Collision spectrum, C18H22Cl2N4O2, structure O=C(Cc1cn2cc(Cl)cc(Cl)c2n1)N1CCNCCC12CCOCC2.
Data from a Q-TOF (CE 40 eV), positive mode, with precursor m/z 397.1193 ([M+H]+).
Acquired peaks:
strong (>30%): 226.978 [C9H5Cl2N2O+]
medium (5-30%): 379.110 [C18H21Cl2N4O+] 270.019 [C11H10Cl2N3O+] 269.035 [C11H11Cl2N4+] 198.983 [C8H5Cl2N2+] 171.149 [C9H19N2O+] 154.124 [C9H16NO+]
weak (<5%): 349.098 [C17H19Cl2N4+] 299.046 [C12H13Cl2N4O+] 225.993 [C9H6Cl2N3+] 81.070 [C6H9+] 73.076 [C3H9N2+]
Collision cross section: 184.2
